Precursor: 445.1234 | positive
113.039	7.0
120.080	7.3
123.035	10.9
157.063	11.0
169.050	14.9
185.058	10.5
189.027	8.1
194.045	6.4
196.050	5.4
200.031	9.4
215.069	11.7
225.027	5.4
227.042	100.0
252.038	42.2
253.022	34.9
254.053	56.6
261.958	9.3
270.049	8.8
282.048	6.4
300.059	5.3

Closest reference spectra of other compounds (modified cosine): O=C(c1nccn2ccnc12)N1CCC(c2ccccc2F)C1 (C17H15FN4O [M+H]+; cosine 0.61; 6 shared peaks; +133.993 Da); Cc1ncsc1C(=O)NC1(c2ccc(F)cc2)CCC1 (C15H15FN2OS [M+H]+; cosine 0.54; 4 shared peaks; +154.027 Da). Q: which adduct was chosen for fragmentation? [M+H]+. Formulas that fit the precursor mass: C22H18F6O3 (+0.2 ppm), C20H15F3N6O3 (+0.8 ppm), C13H25Cl2F3N4O5 (+1.6 ppm); 154 CHNOPSFCl formulas within 5 ppm. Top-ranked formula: C20H15F3N6O3. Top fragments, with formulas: 194.045 C10H4N5+, 120.080 C8H10N+. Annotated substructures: amide, benzene ring, pyrimidine, trifluoromethyl. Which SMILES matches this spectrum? CN(C(=O)Cn1cnc2c(nnn2-c2ccc(OC(F)(F)F)cc2)c1=O)c1ccccc1. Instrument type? Orbitrap ID-X. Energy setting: NCE 60%.
